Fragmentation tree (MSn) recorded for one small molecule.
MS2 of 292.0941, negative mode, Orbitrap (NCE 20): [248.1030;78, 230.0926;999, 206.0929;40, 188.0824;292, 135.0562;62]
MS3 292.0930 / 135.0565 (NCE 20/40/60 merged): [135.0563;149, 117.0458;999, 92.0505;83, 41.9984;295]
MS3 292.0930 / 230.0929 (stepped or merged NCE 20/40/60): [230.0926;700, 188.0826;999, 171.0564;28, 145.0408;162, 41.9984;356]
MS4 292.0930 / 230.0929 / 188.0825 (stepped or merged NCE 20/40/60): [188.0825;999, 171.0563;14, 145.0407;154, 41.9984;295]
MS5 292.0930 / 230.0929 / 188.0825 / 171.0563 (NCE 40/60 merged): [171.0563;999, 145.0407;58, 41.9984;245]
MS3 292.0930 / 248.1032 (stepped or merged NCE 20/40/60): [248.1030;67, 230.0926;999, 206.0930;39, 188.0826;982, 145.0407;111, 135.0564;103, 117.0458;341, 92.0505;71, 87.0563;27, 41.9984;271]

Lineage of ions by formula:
C13H14N3O5-, minus C6H7NO4 gives C7H7N2O-
C13H14N3O5-, minus CH2O3 gives C12H12N3O2-, minus C2H2O gives C10H10N3O-, minus H3N gives C10H7N2O-
C13H14N3O5-, minus CO2 gives C12H14N3O3-
Adduct: [M-H]-
Formula: C13H15N3O5
Np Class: Alkaloids / Anthranilic acid alkaloids
Smiles: CC(NC(=O)CC(=O)O)C(=O)Nc1ccccc1C(N)=O
Name: 3-[[1-(2-carbamoylanilino)-1-oxopropan-2-yl]amino]-3-oxopropanoic acid
Reported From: Penicillium chrysogenum
